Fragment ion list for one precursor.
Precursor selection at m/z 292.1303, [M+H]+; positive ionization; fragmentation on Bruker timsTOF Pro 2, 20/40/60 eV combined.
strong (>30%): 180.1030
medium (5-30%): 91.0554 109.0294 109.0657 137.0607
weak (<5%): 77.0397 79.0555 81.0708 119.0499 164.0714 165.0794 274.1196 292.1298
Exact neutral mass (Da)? 291.1219. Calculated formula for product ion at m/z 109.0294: C6H5O2+. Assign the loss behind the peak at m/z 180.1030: C4H4N2O2. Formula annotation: C14H17N3O4. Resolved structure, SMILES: C(CNC(=O)c1occc1C(C)C)n1cnc(C(=O)O)c1.
